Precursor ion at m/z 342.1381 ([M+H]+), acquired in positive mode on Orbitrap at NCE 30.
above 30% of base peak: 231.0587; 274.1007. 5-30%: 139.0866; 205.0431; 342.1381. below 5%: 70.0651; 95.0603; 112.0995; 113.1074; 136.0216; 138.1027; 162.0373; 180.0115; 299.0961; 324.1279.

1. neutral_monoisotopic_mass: 341.1310
2. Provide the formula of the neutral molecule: C17H19N5OS
3. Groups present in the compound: amide; tertiary amine; benzene ring; piperazine; pyrazole; thiazole
4. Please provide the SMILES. c1(C(=O)N2CCN(CCn3cccn3)CC2)nc2ccccc2s1
